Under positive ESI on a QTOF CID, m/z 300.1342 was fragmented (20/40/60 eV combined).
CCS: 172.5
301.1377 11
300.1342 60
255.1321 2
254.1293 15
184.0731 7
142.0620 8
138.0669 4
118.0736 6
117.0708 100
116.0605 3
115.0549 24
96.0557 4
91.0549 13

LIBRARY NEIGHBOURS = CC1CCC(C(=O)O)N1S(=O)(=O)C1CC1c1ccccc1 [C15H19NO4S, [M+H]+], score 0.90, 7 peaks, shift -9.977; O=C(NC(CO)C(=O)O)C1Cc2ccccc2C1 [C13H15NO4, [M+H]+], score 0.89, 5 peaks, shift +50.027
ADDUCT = [M+H]+
CANDIDATE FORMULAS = C16H17N3O3 (-0.2 ppm), C9H14FN9O2 (+4.9 ppm), C16H20ClF2N (+5.6 ppm), C16H17F4N (-9.3 ppm); 32 CHNOPSFCl formulas within 10 ppm
FORMULA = C16H17N3O3
FRAGMENTS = 254.1293 C15H16N3O+; 142.0620 C5H8N3O2+; 117.0708 C9H9+; 115.0549 C9H7+; 91.0549 C7H7+
SMILES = O=C(O)Cn1cc(NC(=O)CC2CCc3ccccc32)cn1
